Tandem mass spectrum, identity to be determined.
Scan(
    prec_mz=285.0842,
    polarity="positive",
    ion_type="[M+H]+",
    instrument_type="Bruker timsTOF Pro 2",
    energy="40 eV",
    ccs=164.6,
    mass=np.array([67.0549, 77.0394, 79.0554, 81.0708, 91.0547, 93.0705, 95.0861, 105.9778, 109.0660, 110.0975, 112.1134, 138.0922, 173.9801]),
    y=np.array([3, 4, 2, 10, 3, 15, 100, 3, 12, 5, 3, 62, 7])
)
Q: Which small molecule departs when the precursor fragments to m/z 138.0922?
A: C3H5N3S2
Q: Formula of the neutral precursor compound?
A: C11H16N4OS2
Q: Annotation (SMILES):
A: CSc1nsc(NC(=O)N2CCC3CCCC32)n1
